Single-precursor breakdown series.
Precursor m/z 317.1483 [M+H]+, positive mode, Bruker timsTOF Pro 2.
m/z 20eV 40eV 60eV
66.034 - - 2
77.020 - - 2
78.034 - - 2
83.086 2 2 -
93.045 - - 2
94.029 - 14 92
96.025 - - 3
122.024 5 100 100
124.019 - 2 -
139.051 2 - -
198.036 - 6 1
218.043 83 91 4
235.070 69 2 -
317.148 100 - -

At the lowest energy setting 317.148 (C15H20F3N2O2+) is the base peak; at the highest, 122.024 (C6H4NO2+) is.
1. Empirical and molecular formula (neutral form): C15H19F3N2O2
2. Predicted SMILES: CC(Oc1ncccc1C(=O)NCC1(C)CCC1)C(F)(F)F
3. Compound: N-[(1-methylcyclobutyl)methyl]-2-[(1,1,1-trifluoropropan-2-yl)oxy]pyridine-3-carboxamide
